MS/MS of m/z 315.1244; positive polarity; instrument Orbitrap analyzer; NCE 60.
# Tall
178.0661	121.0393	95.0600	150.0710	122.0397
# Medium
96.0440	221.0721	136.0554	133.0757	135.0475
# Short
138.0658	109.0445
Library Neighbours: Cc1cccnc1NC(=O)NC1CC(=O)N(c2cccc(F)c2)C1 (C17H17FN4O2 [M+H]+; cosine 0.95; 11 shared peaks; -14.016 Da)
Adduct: [M+H]+
Neutral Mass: 314.1179
Candidate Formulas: C9H23N4O4PS (-2.0 ppm), C9H12F2N10O (+2.4 ppm), C16H15FN4O2 (-2.5 ppm); 24 CHNOPSFCl formulas within 5 ppm
Formula: C16H15FN4O2
Diagnostic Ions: 109.0445 = fluorobenzyl
Rdbe: 11
Smiles: O=C(Nc1ccccn1)NC1CC(=O)N(c2ccc(F)cc2)C1
